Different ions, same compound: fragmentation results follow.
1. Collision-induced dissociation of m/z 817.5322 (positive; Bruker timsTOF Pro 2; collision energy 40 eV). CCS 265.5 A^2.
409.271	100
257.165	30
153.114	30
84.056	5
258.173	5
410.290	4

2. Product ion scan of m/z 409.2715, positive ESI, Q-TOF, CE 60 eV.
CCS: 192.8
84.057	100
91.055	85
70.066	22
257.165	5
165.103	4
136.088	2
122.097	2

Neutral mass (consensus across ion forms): 408.2625 from 817.5322 as [2M+H]+, 408.2642 from 409.2715 as [M+H]+
- Elemental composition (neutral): C23H32N6O
- Exercise: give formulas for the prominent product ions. from the [M+H]+ precursor, 257.165 C16H21N2O+, 165.103 C9H13N2O+, 91.055 C7H7+, 84.057 C3H6N3+, 70.066 C4H8N+
- Annotation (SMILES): Cn1cnnc1C1CCCN1C(=O)NC1CCC2CN(Cc3ccccc3)CC2C1
